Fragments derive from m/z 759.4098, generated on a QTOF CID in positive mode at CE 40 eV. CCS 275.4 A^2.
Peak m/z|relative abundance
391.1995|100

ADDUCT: [2M+Na]+
FORMULA: C22H28N2O3
PRECURSOR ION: C44H56N4NaO6+
RDBE: 10
